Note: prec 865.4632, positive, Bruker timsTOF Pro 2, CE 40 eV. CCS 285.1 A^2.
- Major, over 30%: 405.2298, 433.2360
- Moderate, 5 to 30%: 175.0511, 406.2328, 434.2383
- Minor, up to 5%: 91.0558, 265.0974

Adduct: [2M+H]+
Deduce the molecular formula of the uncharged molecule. C24H28N6O2
Functional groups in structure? amide, methoxy, tertiary amine, benzene ring, piperidine, pyrrolidine
Suggested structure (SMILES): COc1ccc(C(=O)N2CCC3(CCN(Cc4ccccc4)C3)CC2)cc1-n1cnnn1
